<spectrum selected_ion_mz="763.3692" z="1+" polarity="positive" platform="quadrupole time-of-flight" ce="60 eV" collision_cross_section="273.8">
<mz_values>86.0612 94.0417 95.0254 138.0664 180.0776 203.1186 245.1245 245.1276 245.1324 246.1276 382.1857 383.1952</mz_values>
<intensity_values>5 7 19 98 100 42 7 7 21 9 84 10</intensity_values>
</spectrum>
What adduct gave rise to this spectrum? [2M+H]+. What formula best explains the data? C20H23N5O3. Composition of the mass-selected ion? C40H47N10O6+. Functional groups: amide, methoxy, benzene ring, morpholine, pyrazole. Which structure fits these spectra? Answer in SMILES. COc1cccc(-n2nc(C)c(C3COCCN3C(=O)c3cc[nH]n3)c2C)c1. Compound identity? 3-[1-(3-methoxyphenyl)-3,5-dimethyl-1H-pyrazol-4-yl]-4-(1H-pyrazole-3-carbonyl)morpholine.
